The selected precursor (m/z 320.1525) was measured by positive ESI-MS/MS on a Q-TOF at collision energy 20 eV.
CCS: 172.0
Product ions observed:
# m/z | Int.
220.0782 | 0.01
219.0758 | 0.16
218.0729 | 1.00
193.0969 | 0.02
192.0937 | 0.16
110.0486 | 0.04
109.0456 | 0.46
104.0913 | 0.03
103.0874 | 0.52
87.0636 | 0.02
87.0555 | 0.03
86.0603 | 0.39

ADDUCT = [M+H]+
NEUTRAL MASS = 319.1445
PRECURSOR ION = C15H19FN5O2+
FRAGMENTS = 218.0729 C11H9FN3O+; 192.0937 C10H11FN3+; 109.0456 C7H6F+; 103.0874 C4H11N2O+; 86.0603 C4H8NO+
DIAGNOSTIC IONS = 109.0456 = fluorobenzyl
FORMULA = C15H18FN5O2
RDBE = 9
GROUPS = amide; urea; benzene ring; pyrazole; aryl fluoride
NAME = N-{2-[({1-[(2-fluorophenyl)methyl]-1H-pyrazol-5-yl}carbamoyl)amino]ethyl}acetamide
SMILES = CC(=O)NCCNC(=O)Nc1ccnn1Cc1ccccc1F
